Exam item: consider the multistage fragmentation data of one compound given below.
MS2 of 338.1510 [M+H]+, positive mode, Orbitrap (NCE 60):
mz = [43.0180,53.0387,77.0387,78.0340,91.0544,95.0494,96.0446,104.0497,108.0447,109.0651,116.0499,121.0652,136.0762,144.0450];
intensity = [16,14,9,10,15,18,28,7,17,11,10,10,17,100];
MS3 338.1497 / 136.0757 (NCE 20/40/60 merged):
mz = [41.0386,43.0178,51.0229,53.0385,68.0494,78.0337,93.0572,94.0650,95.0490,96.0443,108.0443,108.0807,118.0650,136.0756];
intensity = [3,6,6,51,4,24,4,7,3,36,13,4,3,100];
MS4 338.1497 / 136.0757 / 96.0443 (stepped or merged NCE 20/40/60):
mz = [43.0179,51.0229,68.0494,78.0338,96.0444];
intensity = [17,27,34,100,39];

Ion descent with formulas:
C19H20N3O3+, minus C11H10N2O2 gives C8H10NO+, minus C3H4 gives C5H6NO+
What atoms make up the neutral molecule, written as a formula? C19H19N3O3. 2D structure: CCC(=NNC(=O)c1c(-c2ccccc2)noc1C)c1ccc(C)o1.
